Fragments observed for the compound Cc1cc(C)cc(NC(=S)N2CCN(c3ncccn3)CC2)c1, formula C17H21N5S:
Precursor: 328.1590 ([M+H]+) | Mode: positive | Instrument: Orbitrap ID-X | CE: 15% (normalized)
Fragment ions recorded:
122.0712; 6
165.1135; 47
207.0701; 100
328.1594; 9
